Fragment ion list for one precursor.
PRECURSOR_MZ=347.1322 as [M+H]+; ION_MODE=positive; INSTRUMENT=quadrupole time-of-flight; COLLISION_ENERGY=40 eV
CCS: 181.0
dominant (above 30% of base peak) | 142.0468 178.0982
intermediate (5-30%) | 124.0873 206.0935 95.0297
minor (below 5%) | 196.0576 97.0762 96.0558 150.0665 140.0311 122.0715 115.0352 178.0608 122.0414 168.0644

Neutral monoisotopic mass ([M+H]+): 347.1322 - 1.0073 = 346.1249 Da
Formula: C17H16F2N4O2, +2.3 ppm, RDBE 11 (one of 79 candidates at 10 ppm).
Assigned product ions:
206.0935 C10H12N3O2+, loss of C7H5F2N
196.0576 C10H8F2NO+, loss of C7H9N3O
142.0468 C7H6F2N+, loss of C10H11N3O2
124.0873 C6H10N3+, loss of C11H7F2NO2
95.0297 C6H4F+, loss of C11H13FN4O2
Likely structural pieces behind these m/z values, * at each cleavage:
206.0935 *C(=O)CC(*)C(=O)N1CCCc2n[nH]cc21
196.0576 *C1CC(=O)N(c2ccc(F)cc2F)C1
142.0468 *CN(*)c1ccc(F)cc1F
124.0873 *N1CCCc2n[nH]cc21
Everything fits N1(c2ccc(F)cc2F)CC(C(=O)N2CCCc3n[nH]cc32)CC1=O, a C17H16F2N4O2 molecule.
